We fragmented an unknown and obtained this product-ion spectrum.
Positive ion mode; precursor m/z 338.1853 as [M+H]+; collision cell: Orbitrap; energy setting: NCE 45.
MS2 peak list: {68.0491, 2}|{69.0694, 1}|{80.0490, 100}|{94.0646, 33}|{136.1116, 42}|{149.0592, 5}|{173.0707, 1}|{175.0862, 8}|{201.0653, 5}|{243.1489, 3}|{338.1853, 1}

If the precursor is [M+H]+, then M = 338.1853 - 1.0073 = 337.1780 Da.
Of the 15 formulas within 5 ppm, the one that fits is C20H23N3O2 (-3.0 ppm, RDBE 11).
Interpreting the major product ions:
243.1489 C15H19N2O+, loss of C5H5NO
201.0653 C11H9N2O2+, loss of C9H15N
175.0862 C10H11N2O+, loss of C10H13NO
136.1116 C9H14N+, loss of C11H10N2O2
94.0646 C6H8N+, loss of C14H16N2O2
80.0490 C5H6N+, loss of C15H18N2O2
Everything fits Cc1cc(=O)[nH]c2cc(NC(=O)C(CC(C)C)n3cccc3)ccc12, a C20H23N3O2 molecule.
